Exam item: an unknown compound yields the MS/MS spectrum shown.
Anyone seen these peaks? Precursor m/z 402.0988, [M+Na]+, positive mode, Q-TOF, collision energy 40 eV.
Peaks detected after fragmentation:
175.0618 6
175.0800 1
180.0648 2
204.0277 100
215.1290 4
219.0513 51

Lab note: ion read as [M+Na]+, so M = 402.0988 - 22.9892 = 379.1096 Da.
Elemental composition C18H21NO6S (+1.6 ppm, RDBE 9), picked from 123 formulas within 10 ppm.
Observed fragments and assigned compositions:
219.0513 C9H10NNaO4+, loss of C9H11O2S
204.0277 C8H7NNaO4+, loss of C10H14O2S
With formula C18H21NO6S, the structure that explains the spectrum is COc1cc(C(=O)O)cc(NS(=O)(=O)c2ccc(C(C)C)cc2)c1OC.
